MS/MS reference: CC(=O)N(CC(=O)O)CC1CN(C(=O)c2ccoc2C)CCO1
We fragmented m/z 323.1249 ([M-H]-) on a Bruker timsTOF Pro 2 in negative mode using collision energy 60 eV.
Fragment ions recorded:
Masse 72.045 Int. 33 [C3H6NO-] / Masse 81.034 Int. 100 [C5H5O-] / Masse 108.044 Int. 3 [C6H6NO-]
Masse 110.061 Int. 3 [C6H8NO-] / Masse 124.040 Int. 7 [C6H6NO2-] / Masse 125.024 Int. 7 [C6H5O3-]
Masse 138.056 Int. 3 [C7H8NO2-]
CCS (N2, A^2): 183.9
